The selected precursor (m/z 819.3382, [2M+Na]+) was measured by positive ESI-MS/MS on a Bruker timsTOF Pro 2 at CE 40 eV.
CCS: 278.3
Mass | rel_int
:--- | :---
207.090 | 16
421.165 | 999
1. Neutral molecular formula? C24H22N4O2
2. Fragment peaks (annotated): 421.165 C24H22N4NaO2+
3. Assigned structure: c1ccccc1CN(C(=O)CCn1cnc2c(C)cccc2c1=O)c1ccccn1
